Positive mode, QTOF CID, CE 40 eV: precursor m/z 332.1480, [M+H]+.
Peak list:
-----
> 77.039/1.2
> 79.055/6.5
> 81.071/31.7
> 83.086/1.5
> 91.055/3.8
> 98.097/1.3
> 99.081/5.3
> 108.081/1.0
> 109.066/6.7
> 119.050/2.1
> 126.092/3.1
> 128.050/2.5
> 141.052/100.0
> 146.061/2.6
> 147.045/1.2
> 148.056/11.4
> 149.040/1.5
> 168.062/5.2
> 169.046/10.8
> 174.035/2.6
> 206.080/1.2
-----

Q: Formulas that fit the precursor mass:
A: C13H22ClN5O3 (-1.2 ppm), C11H26FN3O3S2 (+2.3 ppm), C16H20F3NO3 (+3.6 ppm), C18H21NO5 (-3.8 ppm), C11H21N7O3S (-5.8 ppm); 47 CHNOPSFCl formulas within 10 ppm
Q: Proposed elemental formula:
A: C16H20F3NO3
Q: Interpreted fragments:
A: 169.046 C9H7F2O+; 141.052 C8H7F2+; 81.071 C6H9+
Q: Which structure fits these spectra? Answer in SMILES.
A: O=C(NC(CO)c1ccccc1C(F)(F)F)C1(O)CCCCC1
